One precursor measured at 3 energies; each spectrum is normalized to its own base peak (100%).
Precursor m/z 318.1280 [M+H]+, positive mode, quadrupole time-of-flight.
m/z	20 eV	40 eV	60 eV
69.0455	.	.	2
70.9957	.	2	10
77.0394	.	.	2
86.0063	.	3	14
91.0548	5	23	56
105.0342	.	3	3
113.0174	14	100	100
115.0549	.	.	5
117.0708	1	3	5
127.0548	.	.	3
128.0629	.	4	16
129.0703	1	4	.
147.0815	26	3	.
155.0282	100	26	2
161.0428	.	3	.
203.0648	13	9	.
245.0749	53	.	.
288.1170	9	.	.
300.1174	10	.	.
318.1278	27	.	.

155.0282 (C6H7N2OS+) is most intense at low collision energy but is overtaken by 113.0174 (C4H5N2S+) at high collision energy.
1. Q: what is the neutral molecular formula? C16H19N3O2S
2. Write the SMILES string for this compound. CC(=O)Nc1nc(CNC2CCOC2c2ccccc2)cs1
